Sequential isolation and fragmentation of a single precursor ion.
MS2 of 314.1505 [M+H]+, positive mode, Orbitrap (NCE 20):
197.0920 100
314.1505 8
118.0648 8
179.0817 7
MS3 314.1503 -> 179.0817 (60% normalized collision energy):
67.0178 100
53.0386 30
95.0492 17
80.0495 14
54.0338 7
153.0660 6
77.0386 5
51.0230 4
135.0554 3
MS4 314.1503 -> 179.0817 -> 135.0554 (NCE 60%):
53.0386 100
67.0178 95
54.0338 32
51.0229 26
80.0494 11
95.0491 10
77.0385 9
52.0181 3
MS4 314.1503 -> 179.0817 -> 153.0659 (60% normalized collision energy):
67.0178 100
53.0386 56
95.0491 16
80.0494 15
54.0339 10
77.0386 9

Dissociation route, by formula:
C17H20N3O3+ -(C8H9NO)-> C9H11N2O2+ -(C2H4O)-> C7H7N2O+
C17H20N3O3+ -(C8H9NO)-> C9H11N2O2+ -(C2H2)-> C7H9N2O2+
{"formula": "C17H19N3O3", "name": "rac-3-[(5R,7S)-5,7-dimethyl-1H,4H,5H,7H-pyrano[3,4-c]pyrazole-3-carbonyl]-3,4-dihydro-1H-2,3-benzoxazine", "smiles": "CC1Cc2c(C(=O)N3Cc4ccccc4CO3)n[nH]c2C(C)O1"}
